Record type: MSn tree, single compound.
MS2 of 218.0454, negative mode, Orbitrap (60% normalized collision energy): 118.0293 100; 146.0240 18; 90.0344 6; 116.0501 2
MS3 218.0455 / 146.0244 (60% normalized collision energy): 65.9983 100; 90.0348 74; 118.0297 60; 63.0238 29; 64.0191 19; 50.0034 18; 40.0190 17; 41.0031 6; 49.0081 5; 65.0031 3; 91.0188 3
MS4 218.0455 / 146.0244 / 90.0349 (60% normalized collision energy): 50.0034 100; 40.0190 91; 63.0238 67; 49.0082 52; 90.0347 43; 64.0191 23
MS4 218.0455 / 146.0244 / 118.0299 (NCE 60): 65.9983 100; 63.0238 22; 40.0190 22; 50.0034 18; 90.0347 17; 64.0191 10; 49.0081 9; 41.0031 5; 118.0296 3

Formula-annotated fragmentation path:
C11H8NO4-, minus C3H4O2 gives C8H4NO2-, minus C2O2 gives C6H4N-
C11H8NO4-, minus C3H4O2 gives C8H4NO2-, minus CO gives C7H4NO-
Determine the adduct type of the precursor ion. [M-H]-
Formula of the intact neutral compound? C11H9NO4
Best-matching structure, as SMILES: O=C(O)c1cc2cc3c(cc2[nH]1)OCCO3
